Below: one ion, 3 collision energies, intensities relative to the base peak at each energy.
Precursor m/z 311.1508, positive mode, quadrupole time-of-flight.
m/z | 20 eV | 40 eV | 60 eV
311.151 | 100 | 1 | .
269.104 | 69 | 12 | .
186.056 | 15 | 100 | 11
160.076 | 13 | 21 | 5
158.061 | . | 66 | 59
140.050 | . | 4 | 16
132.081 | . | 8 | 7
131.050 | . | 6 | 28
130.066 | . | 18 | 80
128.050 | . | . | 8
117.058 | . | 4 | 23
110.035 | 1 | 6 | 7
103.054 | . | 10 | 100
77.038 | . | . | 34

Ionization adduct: [M+H]+
What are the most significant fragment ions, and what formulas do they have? 269.104 C14H13N4O2+, 186.056 C11H8NO2+, 160.076 C10H10NO+, 158.061 C10H8NO+, 140.050 C10H6N+, 130.066 C9H8N+, 117.058 C8H7N+, 77.038 C6H5+
Give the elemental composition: C17H18N4O2
Name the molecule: 6-(furan-2-yl)-2-methyl-N-[1-(propan-2-yl)-1H-pyrazol-5-yl]pyridine-3-carboxamide
SMILES: Cc1nc(-c2ccco2)ccc1C(=O)Nc1ccnn1C(C)C
